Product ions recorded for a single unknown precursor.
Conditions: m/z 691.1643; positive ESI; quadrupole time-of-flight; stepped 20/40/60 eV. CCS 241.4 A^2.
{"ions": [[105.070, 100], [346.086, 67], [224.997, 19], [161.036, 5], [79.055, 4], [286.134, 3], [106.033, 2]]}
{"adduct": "[2M+H]+", "formula": "C16H15N3O4S", "rdbe": "11", "groups": "sulfonamide, benzene ring, pyrimidine", "smiles": "c1ccc(CNS(=O)(=O)c2ccc3[nH]c(=O)[nH]c(=O)c3c2)cc1C"}
